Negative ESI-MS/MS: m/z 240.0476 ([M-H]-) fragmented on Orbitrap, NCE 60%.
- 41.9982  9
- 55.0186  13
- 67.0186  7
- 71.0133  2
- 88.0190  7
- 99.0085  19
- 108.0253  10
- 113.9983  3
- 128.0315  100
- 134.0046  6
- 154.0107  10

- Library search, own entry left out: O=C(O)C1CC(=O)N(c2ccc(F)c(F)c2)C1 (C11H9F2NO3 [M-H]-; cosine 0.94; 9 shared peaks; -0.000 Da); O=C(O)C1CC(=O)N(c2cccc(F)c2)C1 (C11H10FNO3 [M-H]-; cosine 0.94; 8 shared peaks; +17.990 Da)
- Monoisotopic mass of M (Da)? 241.0550
- Anyone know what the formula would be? C11H9F2NO3
- Key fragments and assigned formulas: 154.0107 C7H2F2NO-; 128.0315 C6H4F2N-; 108.0253 C6H3FN-; 99.0085 C4H3O3-; 55.0186 C3H3O-
- Substructures: carboxylic acid; lactam; benzene ring; aryl fluoride
- Resolved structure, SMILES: C1(=O)CC(C(=O)O)CN1c1cc(F)cc(F)c1
